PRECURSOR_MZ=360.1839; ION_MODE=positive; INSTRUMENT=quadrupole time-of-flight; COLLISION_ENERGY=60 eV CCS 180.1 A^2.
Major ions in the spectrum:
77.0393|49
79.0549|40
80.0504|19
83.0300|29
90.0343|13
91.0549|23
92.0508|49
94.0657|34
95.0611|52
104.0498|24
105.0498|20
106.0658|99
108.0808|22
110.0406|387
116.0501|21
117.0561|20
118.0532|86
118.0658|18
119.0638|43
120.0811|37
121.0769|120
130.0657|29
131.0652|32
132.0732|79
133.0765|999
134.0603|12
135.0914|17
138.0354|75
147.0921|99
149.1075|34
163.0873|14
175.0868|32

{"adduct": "[M+H]+", "formula": "C18H22FN5O2", "groups": "amide, lactam, pyridine, pyrazole, aryl fluoride", "smiles": "CN1C(=O)CCC(CNC(=O)Cc2ncccc2F)C1c1cnn(C)c1"}
